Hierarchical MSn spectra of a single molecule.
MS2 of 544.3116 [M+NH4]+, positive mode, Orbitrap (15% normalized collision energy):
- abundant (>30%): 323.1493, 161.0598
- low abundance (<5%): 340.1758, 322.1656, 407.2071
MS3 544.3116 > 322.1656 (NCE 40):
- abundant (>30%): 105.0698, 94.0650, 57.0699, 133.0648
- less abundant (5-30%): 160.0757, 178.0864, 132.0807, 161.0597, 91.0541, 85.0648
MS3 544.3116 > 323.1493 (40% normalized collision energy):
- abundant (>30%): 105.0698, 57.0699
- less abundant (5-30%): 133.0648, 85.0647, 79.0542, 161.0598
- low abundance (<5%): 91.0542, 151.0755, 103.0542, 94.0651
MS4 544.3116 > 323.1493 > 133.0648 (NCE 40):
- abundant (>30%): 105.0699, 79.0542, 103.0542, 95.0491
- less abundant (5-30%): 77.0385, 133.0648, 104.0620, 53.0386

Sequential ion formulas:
C27H46NO10+ -(C10H23NO4)-> C17H23O6+ -(C8H14O5)-> C9H9O+
Q: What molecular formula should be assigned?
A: C27H42O10
Q: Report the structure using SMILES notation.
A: CC(=O)OC1CC2C(COC(=O)CC(C)C)=COC(OC(=O)CC(C)C)C2C1(O)COC(=O)CC(C)C
